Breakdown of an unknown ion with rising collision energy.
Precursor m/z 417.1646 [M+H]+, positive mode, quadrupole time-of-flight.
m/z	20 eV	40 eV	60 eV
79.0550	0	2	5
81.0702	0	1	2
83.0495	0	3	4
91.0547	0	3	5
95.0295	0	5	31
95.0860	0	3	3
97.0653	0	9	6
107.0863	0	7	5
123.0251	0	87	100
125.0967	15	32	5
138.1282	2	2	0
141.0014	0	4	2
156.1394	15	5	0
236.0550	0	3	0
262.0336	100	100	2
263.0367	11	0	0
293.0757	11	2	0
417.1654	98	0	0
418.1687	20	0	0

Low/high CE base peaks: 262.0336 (C13H9FNO2S+) / 123.0251 (C7H4FO+).
{"fragments": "293.0757 C14H14FN2O2S+, 262.0336 C13H9FNO2S+, 156.1394 C9H18NO+, 125.0967 C8H13O+, 123.0251 C7H4FO+, 95.0295 C6H4F+", "formula": "C22H25FN2O3S", "smiles": "c1ccc(C(=O)Nc2cc(C)c(C(=O)N(C)C3C4CCOC4C3(C)C)s2)cc1F"}
